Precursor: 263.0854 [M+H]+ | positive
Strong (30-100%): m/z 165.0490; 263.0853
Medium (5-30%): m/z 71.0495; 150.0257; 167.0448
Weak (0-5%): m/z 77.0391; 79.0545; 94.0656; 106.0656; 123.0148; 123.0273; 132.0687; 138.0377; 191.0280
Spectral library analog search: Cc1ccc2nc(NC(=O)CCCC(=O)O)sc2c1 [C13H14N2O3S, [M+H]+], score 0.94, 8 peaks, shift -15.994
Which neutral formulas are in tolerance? C9H17ClF2O4 (-0.8 ppm), C7H13F3N2O5 (+1.8 ppm), C13H14N2O2S (+2.0 ppm), C11H16FO4P (+4.2 ppm), C12H19ClO2S (-5.0 ppm); 32 CHNOPSFCl formulas within 10 ppm
Q: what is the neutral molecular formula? C13H14N2O2S
Peak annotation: 165.0490 C8H9N2S+, 150.0257 C7H6N2S+, 71.0495 C4H7O+
Give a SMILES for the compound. Cc1ccc2nc(NC(=O)C3CCCO3)sc2c1
Which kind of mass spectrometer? Bruker timsTOF Pro 2
Collision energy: 20/40/60 eV combined
CCS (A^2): 158.4
